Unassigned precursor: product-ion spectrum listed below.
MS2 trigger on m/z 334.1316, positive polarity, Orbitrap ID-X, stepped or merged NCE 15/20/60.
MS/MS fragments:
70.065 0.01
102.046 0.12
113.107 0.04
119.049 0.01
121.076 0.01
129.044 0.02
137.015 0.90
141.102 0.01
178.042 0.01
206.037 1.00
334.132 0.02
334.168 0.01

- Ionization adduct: [M+H]+
- Assigned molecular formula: C17H20ClN3O2
- Substructures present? lactam, tertiary amine, benzene ring, piperazine, aryl chloride
- Identify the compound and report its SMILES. Cc1nc(CN2CC(=O)N(C)C(C)C2)oc1-c1ccc(Cl)cc1
- Substance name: 4-{[5-(4-chlorophenyl)-4-methyl-1,3-oxazol-2-yl]methyl}-1,6-dimethylpiperazin-2-one
